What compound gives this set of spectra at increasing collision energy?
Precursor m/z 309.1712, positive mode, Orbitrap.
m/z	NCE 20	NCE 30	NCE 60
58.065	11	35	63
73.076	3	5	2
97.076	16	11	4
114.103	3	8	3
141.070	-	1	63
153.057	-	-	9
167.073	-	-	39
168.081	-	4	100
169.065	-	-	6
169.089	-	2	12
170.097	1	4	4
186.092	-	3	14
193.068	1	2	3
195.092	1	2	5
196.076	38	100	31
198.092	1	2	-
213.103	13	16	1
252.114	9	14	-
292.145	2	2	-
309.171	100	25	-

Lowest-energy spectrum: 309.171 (C18H21N4O+) on top. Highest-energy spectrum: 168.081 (C12H10N+) on top.
Which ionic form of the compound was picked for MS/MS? [M+H]+. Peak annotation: 252.114 C15H14N3O+, 169.089 C12H11N+, 168.081 C12H10N+, 167.073 C12H9N+, 58.065 C3H8N+. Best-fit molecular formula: C18H20N4O. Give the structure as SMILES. CNC(C)Cc1noc(-c2ccc(-c3ccccc3)nc2C)n1.
